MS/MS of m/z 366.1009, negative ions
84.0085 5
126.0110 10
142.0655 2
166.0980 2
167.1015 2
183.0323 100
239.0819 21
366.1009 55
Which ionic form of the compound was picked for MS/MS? [M-H]-. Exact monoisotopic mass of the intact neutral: 367.1088. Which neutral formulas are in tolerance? C11H19F5N3O3P (-0.7 ppm), C10H15F6N5O3 (+0.7 ppm), C20H18ClN3O2 (-1.6 ppm), C15H18ClF4N3O (+2.0 ppm), C14H18F4N3O2P (+2.5 ppm); 52 CHNOPSFCl formulas within 5 ppm. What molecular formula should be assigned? C20H18ClN3O2. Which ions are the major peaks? 239.0819 C14H11N2O2-, 183.0323 C8H8ClN2O-, 126.0110 C6H5ClN-, 84.0085 C3H2NO2-. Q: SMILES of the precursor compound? O=C(CCc1ccc2ccccc2n1)NCC(=O)Nc1ccc(Cl)cc1. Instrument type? Orbitrap ID-X. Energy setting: 20% (normalized).
